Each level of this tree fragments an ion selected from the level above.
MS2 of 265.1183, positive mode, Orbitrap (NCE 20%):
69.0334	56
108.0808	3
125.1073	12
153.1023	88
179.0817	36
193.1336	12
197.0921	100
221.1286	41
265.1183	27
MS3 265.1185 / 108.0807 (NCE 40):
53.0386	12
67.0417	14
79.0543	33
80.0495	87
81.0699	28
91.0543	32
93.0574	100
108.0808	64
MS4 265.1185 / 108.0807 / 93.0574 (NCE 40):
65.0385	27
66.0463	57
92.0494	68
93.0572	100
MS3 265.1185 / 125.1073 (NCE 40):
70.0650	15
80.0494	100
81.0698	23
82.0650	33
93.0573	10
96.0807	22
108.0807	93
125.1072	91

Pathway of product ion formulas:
C13H17N2O4+, minus C6H7NO4 gives C7H10N+, minus CH3 gives C6H7N+
C13H17N2O4+, minus C6H4O4 gives C7H13N2+
{"adduct": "[M+H]+", "formula": "C13H16N2O4", "smiles": "O=C(O)c1ncoc1C1CCCN(C(=O)C2CC2)C1"}
